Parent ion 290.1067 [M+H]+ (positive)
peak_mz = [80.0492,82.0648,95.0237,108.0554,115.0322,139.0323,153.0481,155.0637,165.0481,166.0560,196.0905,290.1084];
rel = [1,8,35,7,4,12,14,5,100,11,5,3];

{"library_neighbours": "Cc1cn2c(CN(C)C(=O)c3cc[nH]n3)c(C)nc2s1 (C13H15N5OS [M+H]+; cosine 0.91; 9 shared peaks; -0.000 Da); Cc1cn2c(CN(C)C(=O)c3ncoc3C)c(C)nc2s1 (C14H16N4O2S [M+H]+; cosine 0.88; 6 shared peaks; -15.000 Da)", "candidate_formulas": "C12H17ClFN3O2 (+0.3 ppm), C13H15N5OS (-1.1 ppm), C10H13F2N5O3 (+2.7 ppm), C8H18F2N3O4P (-3.0 ppm); 16 CHNOPSFCl formulas within 5 ppm", "formula": "C13H15N5OS", "fragments": "166.0560 C8H10N2S+, 165.0481 C8H9N2S+, 153.0481 C7H9N2S+, 139.0323 C6H7N2S+, 95.0237 C4H3N2O+", "rdbe": "9", "smiles": "Cc1cn2c(CN(C)C(=O)c3cn[nH]c3)c(C)nc2s1", "instrument": "Orbitrap ID-X", "collision_energy": "45% (normalized)"}
